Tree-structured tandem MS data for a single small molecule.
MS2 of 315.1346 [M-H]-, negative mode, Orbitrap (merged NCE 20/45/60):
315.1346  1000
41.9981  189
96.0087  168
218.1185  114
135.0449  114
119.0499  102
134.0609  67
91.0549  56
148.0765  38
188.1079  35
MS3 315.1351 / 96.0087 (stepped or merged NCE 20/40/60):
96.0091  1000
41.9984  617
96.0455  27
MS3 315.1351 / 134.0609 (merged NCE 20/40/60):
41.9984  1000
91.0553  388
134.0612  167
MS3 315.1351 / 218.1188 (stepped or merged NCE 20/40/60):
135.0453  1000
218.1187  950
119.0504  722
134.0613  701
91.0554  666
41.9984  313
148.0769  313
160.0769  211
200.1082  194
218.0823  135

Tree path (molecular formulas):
C17H19N2O4-, minus C13H17NO2 gives C4H2NO2-
C17H19N2O4-, minus C9H11NO3 gives C8H8NO-
C17H19N2O4-, minus C4H3NO2 gives C13H16NO2-
- Molecular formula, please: C17H20N2O4
- Can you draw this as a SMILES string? O=C1NC(=O)CC1Cc1ccc(C(=O)N2CCCC2CO)cc1
